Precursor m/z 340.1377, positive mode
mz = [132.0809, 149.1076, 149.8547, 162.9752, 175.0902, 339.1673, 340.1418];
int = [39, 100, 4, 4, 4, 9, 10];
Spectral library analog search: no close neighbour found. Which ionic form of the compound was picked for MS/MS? [M+H-2H2O]+. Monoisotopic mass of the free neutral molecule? 375.1507. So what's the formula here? C18H19F2N5O2. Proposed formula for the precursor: C18H16F2N5+. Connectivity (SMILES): Cc1c(C(=O)Nc2ccc3[nH]c(C(F)F)nc3c2)cnn1C1CCOCC1. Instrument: Bruker timsTOF Pro 2. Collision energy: 20 eV.
